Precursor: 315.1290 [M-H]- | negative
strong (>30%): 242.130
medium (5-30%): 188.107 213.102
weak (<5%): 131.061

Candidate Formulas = C16H26ClO2P (+1.2 ppm), C16H20N4OS (+1.6 ppm), C15H22ClFN2O2 (+2.8 ppm), C21H17FN2 (-4.1 ppm), C8H16F4N8O (-6.5 ppm); 43 CHNOPSFCl formulas within 10 ppm
Formula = C16H20N4OS
Smiles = Cc1nsc(NCc2cccc(C(=O)N3CCCCC3)c2)n1
Instrument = Bruker timsTOF Pro 2
Collision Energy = 40 eV
Ccs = 174.8
